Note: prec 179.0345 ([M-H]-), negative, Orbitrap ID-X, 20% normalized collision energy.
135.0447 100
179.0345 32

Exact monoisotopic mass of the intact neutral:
180.0423
What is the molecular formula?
C9H8O4
Assigned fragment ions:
135.0447 C8H7O2-
Which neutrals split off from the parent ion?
CO2 (carbon dioxide) to 135.0447
So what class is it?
Hydroxycinnamic acids and derivatives
From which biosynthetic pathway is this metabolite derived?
Shikimates and Phenylpropanoids > Phenylpropanoids (C6-C3) > Cinnamic acids and derivatives
Which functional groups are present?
carboxylic acid; phenol; benzene ring
Top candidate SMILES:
Oc1ccc(C=CC(=O)O)cc1O
Name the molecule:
caffeic acid
Which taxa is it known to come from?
Vitis vinifera, Olea europaea and 433 more
